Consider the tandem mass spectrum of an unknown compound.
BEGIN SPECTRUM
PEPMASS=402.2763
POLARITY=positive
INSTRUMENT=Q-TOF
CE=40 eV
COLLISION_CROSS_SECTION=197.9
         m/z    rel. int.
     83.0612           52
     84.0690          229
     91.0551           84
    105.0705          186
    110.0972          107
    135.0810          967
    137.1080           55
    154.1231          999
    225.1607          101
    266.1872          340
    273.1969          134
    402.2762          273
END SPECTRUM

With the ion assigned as [M+H]+, the free molecule has mass 402.2763 - 1.0073 = 401.2690.
formula_candidates=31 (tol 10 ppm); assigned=C23H35N3O3; error=+2.9 ppm; rdbe=8
Product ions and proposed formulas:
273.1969 C17H25N2O+, loss of C6H11NO2
266.1872 C14H24N3O2+, loss of C9H12O
225.1607 C12H21N2O2+, loss of C11H15NO
154.1231 C9H16NO+, loss of C14H20N2O2
135.0810 C9H11O+, loss of C14H25N3O2
110.0972 C7H12N+, loss of C16H24N2O3
105.0705 C8H9+, loss of C15H27N3O3
91.0551 C7H7+, loss of C16H29N3O3; benzyl/tropylium
84.0690 C4H8N2+, loss of C19H28NO3
Candidate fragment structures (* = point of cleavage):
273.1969 *CCCC(*)N1CCN(Cc2ccc(COC)cc2)CC1
266.1872 *N1CCN(C2CCCN(C3CCOCC3)C2=O)CC1
135.0810 *Cc1ccc(COC)cc1
105.0705 *Cc1ccc(C*)cc1
With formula C23H35N3O3, the structure that explains the spectrum is COCc1ccc(CN2CCN(C3CCCN(C4CCOCC4)C3=O)CC2)cc1.
This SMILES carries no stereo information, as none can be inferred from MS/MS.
